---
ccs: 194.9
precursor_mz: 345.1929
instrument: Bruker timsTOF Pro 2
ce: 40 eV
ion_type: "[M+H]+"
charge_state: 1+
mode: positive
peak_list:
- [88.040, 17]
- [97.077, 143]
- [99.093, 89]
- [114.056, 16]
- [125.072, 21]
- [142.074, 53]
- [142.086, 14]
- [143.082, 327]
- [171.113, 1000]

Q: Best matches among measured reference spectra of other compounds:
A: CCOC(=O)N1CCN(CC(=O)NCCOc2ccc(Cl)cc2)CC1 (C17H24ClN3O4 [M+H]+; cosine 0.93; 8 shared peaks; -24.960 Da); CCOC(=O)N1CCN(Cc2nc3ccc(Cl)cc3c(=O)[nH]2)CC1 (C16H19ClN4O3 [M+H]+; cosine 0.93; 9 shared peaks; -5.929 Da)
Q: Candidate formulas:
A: C18H24N4O3 (+2.3 ppm), C16H26F2N4S (+2.9 ppm), C9H29N8O2PS (-4.5 ppm), C13H25ClN8O (+4.8 ppm); 41 CHNOPSFCl formulas within 10 ppm
Q: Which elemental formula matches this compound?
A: C18H24N4O3
Q: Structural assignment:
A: CCOC(=O)N1CCN(Cc2nnc(Cc3ccccc3C)o2)CC1
